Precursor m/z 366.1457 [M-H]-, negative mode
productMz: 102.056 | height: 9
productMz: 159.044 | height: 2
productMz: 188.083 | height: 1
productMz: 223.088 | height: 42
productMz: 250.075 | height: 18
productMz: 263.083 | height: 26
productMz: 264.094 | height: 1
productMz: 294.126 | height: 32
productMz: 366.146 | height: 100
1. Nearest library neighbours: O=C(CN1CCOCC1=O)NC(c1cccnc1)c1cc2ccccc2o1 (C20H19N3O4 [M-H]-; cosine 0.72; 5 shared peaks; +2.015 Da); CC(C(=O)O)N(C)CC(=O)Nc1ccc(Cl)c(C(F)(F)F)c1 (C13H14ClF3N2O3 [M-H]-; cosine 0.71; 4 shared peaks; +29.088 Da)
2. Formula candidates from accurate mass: C20H21N3O4 (-0.6 ppm), C13H27ClN5O3P (-2.8 ppm), C18H20F3N3O2 (+6.0 ppm), C10H19F6N7O (-6.9 ppm), C18H18FN7O (-7.4 ppm); 75 CHNOPSFCl formulas within 10 ppm
3. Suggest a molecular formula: C20H21N3O4
4. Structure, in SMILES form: COCC(=O)N(C)CC(=O)NC(c1cccnc1)c1cc2ccccc2o1
5. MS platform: Bruker timsTOF Pro 2
6. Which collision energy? 20 eV
7. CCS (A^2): 192.3
